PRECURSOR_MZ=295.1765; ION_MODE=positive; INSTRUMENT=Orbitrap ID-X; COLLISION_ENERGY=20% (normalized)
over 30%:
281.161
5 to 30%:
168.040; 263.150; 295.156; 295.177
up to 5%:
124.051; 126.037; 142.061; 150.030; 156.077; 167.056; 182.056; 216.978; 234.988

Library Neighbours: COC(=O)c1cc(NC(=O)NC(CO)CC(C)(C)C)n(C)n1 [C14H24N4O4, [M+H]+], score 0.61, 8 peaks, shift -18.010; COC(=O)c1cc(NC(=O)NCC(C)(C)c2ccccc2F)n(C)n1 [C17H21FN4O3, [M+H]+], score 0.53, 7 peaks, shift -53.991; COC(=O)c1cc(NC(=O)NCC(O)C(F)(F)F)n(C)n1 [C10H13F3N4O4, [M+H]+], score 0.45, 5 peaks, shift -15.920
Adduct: [M+H]+
Neutral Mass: 294.1692
Formula: C14H22N4O3
Neutral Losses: CH4O (methanol) to 263.150
Groups: ester, methoxy, urea, pyrazole
Smiles: COC(=O)c1cc(NC(=O)NCC2(C(C)C)CC2)n(C)n1
Name: methyl 1-methyl-5-[({[1-(propan-2-yl)cyclopropyl]methyl}carbamoyl)amino]-1H-pyrazole-3-carboxylate
